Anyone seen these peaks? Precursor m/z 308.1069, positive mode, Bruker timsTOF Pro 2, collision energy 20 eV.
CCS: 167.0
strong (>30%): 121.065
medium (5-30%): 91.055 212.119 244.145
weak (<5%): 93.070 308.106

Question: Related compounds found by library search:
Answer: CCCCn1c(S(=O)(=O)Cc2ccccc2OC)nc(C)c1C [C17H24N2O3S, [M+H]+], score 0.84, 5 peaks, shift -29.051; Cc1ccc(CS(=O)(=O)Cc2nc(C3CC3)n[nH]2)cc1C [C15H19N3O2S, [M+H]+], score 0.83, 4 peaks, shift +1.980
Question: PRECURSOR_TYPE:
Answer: [M+H]+
Question: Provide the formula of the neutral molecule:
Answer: C14H17N3O3S
Question: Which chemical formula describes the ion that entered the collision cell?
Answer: C14H18N3O3S+
Question: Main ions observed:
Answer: 121.065 C8H9O+; 91.055 C7H7+
Question: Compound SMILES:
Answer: COc1ccccc1CS(=O)(=O)Cc1nc(C2CC2)n[nH]1
